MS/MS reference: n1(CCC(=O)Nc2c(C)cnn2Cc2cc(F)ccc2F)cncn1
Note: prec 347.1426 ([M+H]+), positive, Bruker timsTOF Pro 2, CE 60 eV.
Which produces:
98.0719 3 C4H8N3+
101.0204 9
107.0297 8 C7H4F+
127.0362 100
Collision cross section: 177.6
